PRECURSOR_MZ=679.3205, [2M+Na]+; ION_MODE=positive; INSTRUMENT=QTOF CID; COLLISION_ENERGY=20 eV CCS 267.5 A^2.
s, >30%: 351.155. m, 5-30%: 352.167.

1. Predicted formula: C16H20N6O2
2. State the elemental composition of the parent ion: C32H40N12NaO4+
